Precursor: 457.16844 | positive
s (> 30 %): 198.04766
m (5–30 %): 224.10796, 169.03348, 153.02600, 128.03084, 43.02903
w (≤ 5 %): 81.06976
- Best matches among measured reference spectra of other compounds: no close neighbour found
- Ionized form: [M+H]+
- Candidate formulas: C23H22F2N4O4 (+0.6 ppm), C25H28O6S (+1.1 ppm), C18H30F6O2S2 (+4.4 ppm); 137 CHNOPSFCl formulas within 5 ppm
- Empirical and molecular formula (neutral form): C23H22F2N4O4
- Main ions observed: 198.04766 C8H6F2N3O+, 128.03084 C6H4F2N+, 81.06976 C6H9+, 43.02903 CH3N2+
- Connectivity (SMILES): O=C(O)CC1CCC(c2ccc(NC(=O)c3nnc(Nc4ccc(F)c(F)c4)o3)cc2)CC1
- Instrument: Orbitrap ID-X
- Energy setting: NCE 20/30/60 merged
